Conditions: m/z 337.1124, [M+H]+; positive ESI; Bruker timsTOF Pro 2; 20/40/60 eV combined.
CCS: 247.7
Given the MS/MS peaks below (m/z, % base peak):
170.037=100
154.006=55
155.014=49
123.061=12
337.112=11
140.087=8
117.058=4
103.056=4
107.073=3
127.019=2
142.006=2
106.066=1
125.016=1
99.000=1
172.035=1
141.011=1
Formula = C17H18ClFN2O2
Smiles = COc1ccc(Cl)cc1NCC(=O)NCCc1ccc(F)cc1
